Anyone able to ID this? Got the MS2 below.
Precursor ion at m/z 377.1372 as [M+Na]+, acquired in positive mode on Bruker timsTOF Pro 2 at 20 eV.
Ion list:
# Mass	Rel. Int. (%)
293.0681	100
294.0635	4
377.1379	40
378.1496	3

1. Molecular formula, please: C14H22N6O3S
2. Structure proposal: Cc1cc(N2CCCC(NS(=O)(=O)N(C)CCC#N)C2=O)n(C)n1
